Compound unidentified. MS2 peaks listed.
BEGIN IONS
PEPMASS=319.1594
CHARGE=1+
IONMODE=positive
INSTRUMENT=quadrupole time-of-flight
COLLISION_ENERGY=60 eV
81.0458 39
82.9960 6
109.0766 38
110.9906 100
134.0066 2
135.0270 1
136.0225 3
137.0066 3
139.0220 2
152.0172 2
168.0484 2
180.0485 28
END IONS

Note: [M+H]+ assumed; M = 319.1594 - 1.0073 = 318.1521 Da.
Of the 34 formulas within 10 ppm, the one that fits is C16H22N4OS (+2.2 ppm, RDBE 8).
What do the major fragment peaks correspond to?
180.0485 C9H10NOS+, loss of C7H13N3
110.9906 C5H3OS+, loss of C11H20N4
109.0766 C6H9N2+, loss of C10H14N2OS
82.9960 C4H3S+, loss of C12H20N4O
81.0458 C4H5N2+, loss of C12H18N2OS
Product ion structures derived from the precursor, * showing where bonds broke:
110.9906 *C(=O)c1ccsc1
109.0766 *Cc1nccn1CC
82.9960 *c1ccsc1
Taken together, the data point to CCn1ccnc1CN1CCCN(C(=O)c2ccsc2)CC1 (C16H22N4OS).
